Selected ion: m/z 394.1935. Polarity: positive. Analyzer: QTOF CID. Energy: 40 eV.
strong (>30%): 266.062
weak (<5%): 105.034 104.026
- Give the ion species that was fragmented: [M+H]+
- What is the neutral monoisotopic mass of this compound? 393.1853
- Formula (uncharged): C23H24FN3O2
- Formula, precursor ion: C23H25FN3O2+
- Identify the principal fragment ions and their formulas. 266.062 C16H9FNO2+; 105.034 C7H5O+
- Which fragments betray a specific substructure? 105.034 = benzoyl
- Total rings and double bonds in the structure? 13
- Compound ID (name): 1-(1-{2-[5-(2-fluorophenyl)-1,3-oxazol-2-yl]benzoyl}piperidin-3-yl)ethan-1-amine
- Canonical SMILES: c1ccc(-c2cnc(-c3ccccc3C(=O)N3CCCC(C(C)N)C3)o2)c(F)c1
